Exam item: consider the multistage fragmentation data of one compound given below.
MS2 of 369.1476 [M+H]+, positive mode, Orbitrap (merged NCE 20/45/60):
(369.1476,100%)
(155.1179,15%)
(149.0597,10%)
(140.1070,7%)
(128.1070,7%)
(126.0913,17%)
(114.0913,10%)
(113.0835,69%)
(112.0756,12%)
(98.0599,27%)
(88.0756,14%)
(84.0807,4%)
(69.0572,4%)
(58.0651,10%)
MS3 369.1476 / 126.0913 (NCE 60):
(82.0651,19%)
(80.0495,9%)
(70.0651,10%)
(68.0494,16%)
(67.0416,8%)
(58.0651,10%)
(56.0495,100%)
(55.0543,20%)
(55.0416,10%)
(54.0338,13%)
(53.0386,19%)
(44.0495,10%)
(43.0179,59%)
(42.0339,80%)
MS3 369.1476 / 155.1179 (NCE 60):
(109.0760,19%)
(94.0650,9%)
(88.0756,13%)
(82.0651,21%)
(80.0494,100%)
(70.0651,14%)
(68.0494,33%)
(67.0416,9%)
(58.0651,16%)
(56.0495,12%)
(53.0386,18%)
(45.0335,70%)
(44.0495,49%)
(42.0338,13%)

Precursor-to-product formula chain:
C17H25N2O5S+, minus C10H13NO4S gives C7H12NO+
C17H25N2O5S+, minus C9H10O4S gives C8H15N2O+
Neutral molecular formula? C17H24N2O5S. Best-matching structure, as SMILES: Cc1cc(S(=O)(=O)N2CCC3OCCN(C)C3C2)cc(C(=O)O)c1C.
